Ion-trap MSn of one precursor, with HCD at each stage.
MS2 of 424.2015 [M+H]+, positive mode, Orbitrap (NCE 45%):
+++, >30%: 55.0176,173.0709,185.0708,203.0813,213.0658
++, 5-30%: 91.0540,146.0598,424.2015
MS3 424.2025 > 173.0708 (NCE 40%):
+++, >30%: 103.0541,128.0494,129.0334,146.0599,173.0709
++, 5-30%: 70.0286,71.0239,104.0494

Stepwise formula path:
C27H26N3O2+ -(C17H17NO)-> C10H9N2O+
Q: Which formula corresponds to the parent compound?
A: C27H25N3O2
Q: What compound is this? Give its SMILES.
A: O=C(Cn1cnc(-c2ccccc2)cc1=O)NCCC(c1ccccc1)c1ccccc1
